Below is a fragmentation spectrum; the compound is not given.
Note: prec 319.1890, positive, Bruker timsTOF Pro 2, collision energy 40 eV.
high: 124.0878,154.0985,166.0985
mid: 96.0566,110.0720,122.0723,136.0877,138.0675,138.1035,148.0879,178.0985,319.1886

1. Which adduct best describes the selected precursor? [M+H]+
2. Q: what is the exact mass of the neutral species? 318.1804
3. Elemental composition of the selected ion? C15H23N6O2+
4. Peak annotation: 166.0985 C8H12N3O+; 154.0985 C7H12N3O+; 124.0878 C6H10N3+
5. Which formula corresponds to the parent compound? C15H22N6O2
6. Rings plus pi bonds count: 8
7. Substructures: methoxy, aniline nitrogen, pyrimidine
8. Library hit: 4-methoxy-N,6-dimethyl-N-{[(2S,3S)-3-(3-methyl-1H-1,2,4-triazol-5-yl)oxolan-2-yl]methyl}pyrimidin-2-amine
9. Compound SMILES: COc1cc(C)nc(N(C)CC2OCCC2c2nc(C)n[nH]2)n1
